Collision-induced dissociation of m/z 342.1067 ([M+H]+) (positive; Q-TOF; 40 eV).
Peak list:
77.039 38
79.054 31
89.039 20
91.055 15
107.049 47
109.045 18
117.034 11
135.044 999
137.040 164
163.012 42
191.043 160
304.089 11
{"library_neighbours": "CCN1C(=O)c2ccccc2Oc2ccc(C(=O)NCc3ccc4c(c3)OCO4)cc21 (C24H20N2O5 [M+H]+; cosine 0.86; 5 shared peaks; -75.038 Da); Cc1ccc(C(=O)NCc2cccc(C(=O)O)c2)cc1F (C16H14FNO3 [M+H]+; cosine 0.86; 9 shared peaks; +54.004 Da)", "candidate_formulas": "C15H14F3N3O3 (+2.0 ppm), C12H21ClF5NS (-2.7 ppm), C9H16F5N3O5 (-4.7 ppm), C12H15N5O7 (+6.7 ppm), C20H14F3NO (-9.7 ppm); 82 CHNOPSFCl formulas within 10 ppm", "formula": "C15H14F3N3O3", "smiles": "CCn1ncc(C(=O)NCc2cccc(C(=O)O)c2)c1C(F)(F)F"}
